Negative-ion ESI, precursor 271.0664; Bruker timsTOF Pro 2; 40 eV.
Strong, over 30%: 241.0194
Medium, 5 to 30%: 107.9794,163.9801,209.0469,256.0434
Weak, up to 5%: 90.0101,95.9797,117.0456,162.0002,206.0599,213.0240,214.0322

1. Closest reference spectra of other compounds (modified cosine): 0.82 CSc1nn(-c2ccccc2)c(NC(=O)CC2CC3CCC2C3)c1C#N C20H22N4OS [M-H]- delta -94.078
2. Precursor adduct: [M-H]-
3. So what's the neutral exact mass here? 272.0732
4. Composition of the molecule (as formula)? C13H12N4OS
5. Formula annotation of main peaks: 256.0434 C12H8N4OS-; 241.0194 C11H5N4OS-; 209.0469 C11H5N4O-
6. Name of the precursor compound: N-[4-cyano-3-(methylsulfanyl)-1-phenyl-1H-pyrazol-5-yl]acetamide
7. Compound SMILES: CSc1nn(-c2ccccc2)c(NC(C)=O)c1C#N
